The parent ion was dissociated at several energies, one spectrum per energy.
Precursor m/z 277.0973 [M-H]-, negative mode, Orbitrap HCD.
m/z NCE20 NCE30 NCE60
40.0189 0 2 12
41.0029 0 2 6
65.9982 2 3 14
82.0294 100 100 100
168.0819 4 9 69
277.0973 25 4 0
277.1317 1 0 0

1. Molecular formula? C17H14N2O2
2. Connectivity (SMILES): CC(O)=C(C#N)C(=O)Nc1ccc(-c2ccccc2)cc1
3. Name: hDHODH-IN-1
